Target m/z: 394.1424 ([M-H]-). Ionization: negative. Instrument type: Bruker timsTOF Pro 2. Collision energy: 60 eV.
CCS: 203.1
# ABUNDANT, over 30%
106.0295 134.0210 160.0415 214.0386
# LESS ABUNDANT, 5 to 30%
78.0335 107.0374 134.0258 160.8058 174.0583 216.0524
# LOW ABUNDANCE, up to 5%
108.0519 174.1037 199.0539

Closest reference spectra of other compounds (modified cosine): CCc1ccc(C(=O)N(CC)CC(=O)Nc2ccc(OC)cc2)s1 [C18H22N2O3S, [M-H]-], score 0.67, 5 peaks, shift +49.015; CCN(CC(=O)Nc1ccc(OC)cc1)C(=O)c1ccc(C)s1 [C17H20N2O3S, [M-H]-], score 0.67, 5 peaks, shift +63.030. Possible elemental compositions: C11H28ClF2N7S2 (-1.9 ppm), C21H21N3O5 (+3.9 ppm), C10H27ClFN7O4S (-5.3 ppm), C17H30ClNO5S (-9.2 ppm), C13H26ClF4N5S (-9.3 ppm); 120 CHNOPSFCl formulas within 10 ppm. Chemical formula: C21H21N3O5. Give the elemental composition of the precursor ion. C21H20N3O5-. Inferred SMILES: C(C(=O)Nc1ccc(OC)cc1)N(CC)C(=O)c1ccc2c(c1)C(=O)N(C)C2=O.
